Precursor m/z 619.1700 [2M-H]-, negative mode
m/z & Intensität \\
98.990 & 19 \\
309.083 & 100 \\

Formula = C16H14N4OS
Fragments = 309.083 C16H13N4OS-
Smiles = O=C(Nc1ccccc1)c1ccc(CSc2nnc[nH]2)cc1
Name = N-phenyl-4-[(4H-1,2,4-triazol-3-ylsulfanyl)methyl]benzamide
Instrument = Bruker timsTOF Pro 2
Collision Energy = stepped 20/40/60 eV
Ccs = 233.8
